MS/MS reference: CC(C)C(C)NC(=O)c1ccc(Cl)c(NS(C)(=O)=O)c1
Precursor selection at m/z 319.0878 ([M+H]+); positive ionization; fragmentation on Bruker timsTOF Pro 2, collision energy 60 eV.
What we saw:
DOMINANT, 30-100%	127.018; 152.998; 125.003; 126.010 [C6H5ClN+]; 154.005 [C7H5ClNO+]; 90.034 [C6H4N+]; 134.048 [C7H6N2O+]; 106.053
CCS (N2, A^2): 174.8
